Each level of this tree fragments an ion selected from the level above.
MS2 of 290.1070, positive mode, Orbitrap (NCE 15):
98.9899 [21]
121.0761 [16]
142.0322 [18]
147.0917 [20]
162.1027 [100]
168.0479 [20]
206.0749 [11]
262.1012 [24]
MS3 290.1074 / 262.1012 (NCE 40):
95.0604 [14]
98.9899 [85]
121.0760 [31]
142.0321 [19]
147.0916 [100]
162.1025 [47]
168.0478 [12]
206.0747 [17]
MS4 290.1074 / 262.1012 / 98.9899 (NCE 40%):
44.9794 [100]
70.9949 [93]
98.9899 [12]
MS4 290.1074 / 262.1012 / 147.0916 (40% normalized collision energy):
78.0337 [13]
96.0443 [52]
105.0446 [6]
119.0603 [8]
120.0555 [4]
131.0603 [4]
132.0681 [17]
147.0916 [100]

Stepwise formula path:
C13H16N5OS+, minus N2 gives C13H16N3OS+, minus C4H5NOS gives C9H11N2+
Adduct	[M+H]+
Formula	C13H15N5OS
Smiles	Cc1nnsc1C(=O)N1CCN(c2ccccn2)CC1
